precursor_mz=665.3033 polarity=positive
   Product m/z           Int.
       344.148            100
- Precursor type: [2M+Na]+
- Composition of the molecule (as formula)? C17H23NO5
- Annotate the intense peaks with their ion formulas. 344.148 C17H23NNaO5+
- Instrument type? Bruker timsTOF Pro 2
- CE: 40 eV
- Collision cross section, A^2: 256.1
